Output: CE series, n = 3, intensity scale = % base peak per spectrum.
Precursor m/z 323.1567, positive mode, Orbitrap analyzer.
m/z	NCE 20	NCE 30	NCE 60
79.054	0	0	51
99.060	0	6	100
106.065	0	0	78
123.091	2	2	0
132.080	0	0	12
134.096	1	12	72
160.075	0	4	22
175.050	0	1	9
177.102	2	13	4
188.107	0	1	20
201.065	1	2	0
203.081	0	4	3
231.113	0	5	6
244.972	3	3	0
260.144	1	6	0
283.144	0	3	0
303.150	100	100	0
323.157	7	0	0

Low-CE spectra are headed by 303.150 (C17H20FN2O2+); high-CE spectra are headed by 99.060 (C6H8F+).
{"adduct": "[M+H]+", "formula": "C17H20F2N2O2", "smiles": "NC(=O)c1cccc2c1CCCN2C(=O)C1CCC(F)(F)CC1"}
